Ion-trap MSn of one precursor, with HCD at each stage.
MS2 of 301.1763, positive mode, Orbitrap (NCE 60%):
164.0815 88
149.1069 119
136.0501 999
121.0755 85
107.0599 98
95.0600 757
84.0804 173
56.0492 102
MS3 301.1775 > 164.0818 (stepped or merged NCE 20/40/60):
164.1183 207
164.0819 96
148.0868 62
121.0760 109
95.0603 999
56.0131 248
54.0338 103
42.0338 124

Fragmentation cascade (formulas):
C15H21N6O+ -(C7H11N3)-> C8H10N3O+
ADDUCT: [M+H]+
FORMULA: C15H20N6O
SMILES: C1CN(C(=O)Nc2ccnc(C)n2)CCC1c1cnn(C)c1
